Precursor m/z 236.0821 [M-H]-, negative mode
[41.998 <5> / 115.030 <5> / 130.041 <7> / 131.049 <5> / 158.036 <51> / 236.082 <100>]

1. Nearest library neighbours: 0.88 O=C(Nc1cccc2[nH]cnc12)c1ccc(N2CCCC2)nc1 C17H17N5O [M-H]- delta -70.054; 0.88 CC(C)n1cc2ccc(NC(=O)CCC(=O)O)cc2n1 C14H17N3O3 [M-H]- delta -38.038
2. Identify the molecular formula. C14H11N3O
3. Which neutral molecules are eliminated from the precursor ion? C6H6 (benzene) to 158.036
4. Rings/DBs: 11
5. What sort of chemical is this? Organoheterocyclic compounds > Pyrrolopyridines
6. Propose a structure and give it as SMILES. O=C(Nc1cc2cc[nH]c2cn1)c1ccccc1
7. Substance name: OAC1
8. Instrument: Orbitrap ID-X
9. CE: merged NCE 20/45/60
